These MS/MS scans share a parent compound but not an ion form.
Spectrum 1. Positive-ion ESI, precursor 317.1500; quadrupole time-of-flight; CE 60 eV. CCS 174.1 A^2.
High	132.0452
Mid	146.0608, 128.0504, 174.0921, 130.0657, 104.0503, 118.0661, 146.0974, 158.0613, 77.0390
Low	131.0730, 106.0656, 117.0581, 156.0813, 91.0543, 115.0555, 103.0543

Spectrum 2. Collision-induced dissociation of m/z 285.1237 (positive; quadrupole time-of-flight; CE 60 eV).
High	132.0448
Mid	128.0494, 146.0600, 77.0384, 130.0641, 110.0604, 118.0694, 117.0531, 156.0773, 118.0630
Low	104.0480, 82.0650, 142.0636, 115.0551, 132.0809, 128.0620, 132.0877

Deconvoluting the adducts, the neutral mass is 316.1427 from 317.1500 as [M+H]+; 316.1426 from 285.1237 as [M+H-CH3OH]+.
Formula	C17H20N2O4
Fragments	from the [M+H-CH3OH]+ precursor, 146.0600 C9H8NO+, 132.0448 C8H6NO+, 130.0641 C9H8N+, 128.0494 C9H6N+, 77.0384 C6H5+
Smiles	COC(=O)C1(NC(=O)CCC2Cc3ccccc3NC2=O)CC1
